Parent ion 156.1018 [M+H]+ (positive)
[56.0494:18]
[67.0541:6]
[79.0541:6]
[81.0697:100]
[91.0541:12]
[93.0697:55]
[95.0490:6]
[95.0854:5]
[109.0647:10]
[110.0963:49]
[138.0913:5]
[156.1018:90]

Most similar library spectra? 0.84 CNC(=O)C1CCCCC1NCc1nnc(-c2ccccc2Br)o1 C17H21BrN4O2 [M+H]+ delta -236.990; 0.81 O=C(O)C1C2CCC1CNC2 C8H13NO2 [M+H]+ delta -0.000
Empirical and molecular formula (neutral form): C8H13NO2
Structure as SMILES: O=C(O)C12CCC(CC1)NC2
Which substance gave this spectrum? 2-azabicyclo[2.2.2]octane-4-carboxylic acid
MS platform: Orbitrap ID-X
Which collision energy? NCE 45
